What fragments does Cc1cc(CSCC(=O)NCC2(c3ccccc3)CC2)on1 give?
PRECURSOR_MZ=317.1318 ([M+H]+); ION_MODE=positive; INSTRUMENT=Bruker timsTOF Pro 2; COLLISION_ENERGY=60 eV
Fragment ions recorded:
Tall [> 30 %]: [91.0548 [C7H7+], 103.0552 [C8H7+]]
Medium [5–30 %]: [77.0393 [C6H5+], 96.0450 [C5H6NO+], 97.0525 [C5H7NO+], 106.0664, 115.0551 [C9H7+], 116.0628 [C9H8+], 118.0660 [C8H8N+], 119.0739 [C8H9N+], 128.0631 [C10H8+], 129.0706 [C10H9+], 131.0868 [C10H11+]]
Short [≤ 5 %]: [79.0551 [C6H7+], 128.0171 [C5H6NOS+], 132.0847 [C6H14NS+], 148.1128 [C10H14N+]]
